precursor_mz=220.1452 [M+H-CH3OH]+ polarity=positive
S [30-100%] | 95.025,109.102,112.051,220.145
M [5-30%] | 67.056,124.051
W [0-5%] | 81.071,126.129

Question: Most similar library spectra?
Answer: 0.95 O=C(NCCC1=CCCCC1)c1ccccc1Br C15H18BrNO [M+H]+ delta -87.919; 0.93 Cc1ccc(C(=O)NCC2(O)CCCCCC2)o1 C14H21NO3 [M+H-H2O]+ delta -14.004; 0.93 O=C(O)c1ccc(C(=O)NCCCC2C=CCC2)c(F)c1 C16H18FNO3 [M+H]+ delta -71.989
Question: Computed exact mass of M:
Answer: 251.1634
Question: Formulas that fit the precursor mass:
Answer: C10H22FN3O3 (-1.5 ppm), C13H21N3O2 (+3.0 ppm), C11H26NO3P (-3.6 ppm), C12H26ClNO2 (-4.3 ppm), C8H22ClN7 (+6.4 ppm)
Question: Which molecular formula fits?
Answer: C13H21N3O2
Question: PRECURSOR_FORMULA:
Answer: C12H18N3O+
Question: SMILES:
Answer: COC1(CNC(=O)c2cc[nH]n2)CCC(C)CC1
Question: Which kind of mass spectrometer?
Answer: Bruker timsTOF Pro 2
Question: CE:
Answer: 20 eV
Question: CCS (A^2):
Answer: 149.8
